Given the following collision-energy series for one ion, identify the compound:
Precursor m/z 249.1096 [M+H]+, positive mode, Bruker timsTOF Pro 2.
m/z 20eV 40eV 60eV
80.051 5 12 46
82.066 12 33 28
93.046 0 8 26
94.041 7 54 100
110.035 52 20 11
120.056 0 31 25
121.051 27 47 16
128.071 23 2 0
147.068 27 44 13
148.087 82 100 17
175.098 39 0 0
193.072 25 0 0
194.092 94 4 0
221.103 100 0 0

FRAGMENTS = 128.071 C6H10NO2+, 82.066 C5H8N+, 80.051 C5H6N+
FORMULA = C10H12N6O2
SMILES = O=C(O)C1CCN(c2cncc3nnnn23)CC1
